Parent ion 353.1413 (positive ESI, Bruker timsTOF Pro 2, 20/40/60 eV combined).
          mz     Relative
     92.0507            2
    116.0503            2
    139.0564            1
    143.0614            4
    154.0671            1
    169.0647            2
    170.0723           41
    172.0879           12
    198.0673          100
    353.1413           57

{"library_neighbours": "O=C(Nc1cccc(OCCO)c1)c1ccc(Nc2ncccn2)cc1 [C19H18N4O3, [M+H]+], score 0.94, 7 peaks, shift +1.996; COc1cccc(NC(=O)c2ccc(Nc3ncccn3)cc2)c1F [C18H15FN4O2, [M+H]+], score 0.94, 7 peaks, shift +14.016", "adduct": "[M+H]+", "neutral_mass": "352.1336", "formula": "C19H17FN4O2", "smiles": "O=C(Nc1cccc(OCCF)c1)c1ccc(Nc2ncccn2)cc1"}
